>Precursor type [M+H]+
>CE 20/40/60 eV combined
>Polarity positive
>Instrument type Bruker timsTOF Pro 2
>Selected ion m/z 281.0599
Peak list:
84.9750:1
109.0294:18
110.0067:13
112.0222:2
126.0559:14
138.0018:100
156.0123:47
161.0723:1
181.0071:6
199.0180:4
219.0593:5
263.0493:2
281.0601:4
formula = C12H12N2O4S
groups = carboxylic acid; amide; furan; thiazole
smiles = Cc1ccc(C(=O)NCCc2nc(C(=O)O)cs2)o1
